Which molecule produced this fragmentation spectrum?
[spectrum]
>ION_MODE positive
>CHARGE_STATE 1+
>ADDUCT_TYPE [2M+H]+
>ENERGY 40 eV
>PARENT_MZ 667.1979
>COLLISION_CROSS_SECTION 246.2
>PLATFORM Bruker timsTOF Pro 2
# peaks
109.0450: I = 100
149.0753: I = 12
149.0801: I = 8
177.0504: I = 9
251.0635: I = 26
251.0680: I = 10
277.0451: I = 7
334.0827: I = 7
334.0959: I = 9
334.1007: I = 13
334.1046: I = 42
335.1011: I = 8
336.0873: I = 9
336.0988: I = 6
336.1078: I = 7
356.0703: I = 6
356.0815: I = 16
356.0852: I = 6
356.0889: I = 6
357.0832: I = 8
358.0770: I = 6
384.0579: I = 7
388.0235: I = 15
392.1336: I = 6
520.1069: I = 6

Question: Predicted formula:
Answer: C16H16FN3O2S
Question: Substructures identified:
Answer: amide, benzene ring, thiazole, aryl fluoride
Question: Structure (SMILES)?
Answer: CC(=O)Nc1nc(C(=O)N(Cc2ccc(F)cc2)C2CC2)cs1
